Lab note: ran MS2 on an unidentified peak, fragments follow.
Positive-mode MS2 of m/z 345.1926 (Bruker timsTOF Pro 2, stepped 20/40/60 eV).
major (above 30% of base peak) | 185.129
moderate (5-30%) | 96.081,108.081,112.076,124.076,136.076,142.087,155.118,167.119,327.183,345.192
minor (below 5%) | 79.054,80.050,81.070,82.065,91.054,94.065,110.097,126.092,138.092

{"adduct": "[M+H]+", "formula": "C18H24N4O3", "groups": "amide; alcohol; tertiary amine; benzene ring; piperidine", "smiles": "CNC(=O)CC1(O)CCCN(Cc2nc(Cc3ccccc3)no2)C1", "name": "2-{1-[(3-benzyl-1,2,4-oxadiazol-5-yl)methyl]-3-hydroxypiperidin-3-yl}-N-methylacetamide"}
